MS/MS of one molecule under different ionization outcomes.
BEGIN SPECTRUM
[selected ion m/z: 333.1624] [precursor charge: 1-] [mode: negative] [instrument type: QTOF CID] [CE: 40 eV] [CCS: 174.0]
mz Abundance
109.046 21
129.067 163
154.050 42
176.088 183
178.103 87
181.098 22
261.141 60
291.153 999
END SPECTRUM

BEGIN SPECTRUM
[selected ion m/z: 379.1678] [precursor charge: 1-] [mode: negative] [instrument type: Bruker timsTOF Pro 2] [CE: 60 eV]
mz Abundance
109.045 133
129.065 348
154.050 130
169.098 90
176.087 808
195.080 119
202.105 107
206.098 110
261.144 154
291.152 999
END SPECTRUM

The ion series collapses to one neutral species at 334.1697 from 333.1624 as [M-H]-; 334.1696 from 379.1678 as [M+HCOO]-.
Formula: C18H23FN2O3. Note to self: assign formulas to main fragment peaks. from the [M-H]- precursor, 291.153 C16H20FN2O2-, 261.141 C15H18FN2O-, 178.103 C11H13FN-, 176.088 C11H11FN-, 129.067 C5H9N2O2-. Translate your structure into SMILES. CC(=O)N1CCOCC1C(=O)NC1CCCC1c1ccc(F)cc1.
